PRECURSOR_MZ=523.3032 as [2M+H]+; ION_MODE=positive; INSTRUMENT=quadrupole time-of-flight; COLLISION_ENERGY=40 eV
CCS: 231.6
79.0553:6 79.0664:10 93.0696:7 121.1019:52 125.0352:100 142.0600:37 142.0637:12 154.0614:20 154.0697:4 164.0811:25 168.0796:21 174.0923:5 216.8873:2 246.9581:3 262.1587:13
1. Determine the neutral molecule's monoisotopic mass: 261.1477
2. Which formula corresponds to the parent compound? C14H19N3O2
3. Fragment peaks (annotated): 142.0600 C5H8N3O2+; 125.0352 C5H5N2O2+; 121.1019 C9H13+
4. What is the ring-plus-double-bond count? 7
5. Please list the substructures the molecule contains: amide, methoxy, pyrazole
6. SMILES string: COc1cc(C(=O)N2CC3(CCC3)C2C2CC2)n[nH]1
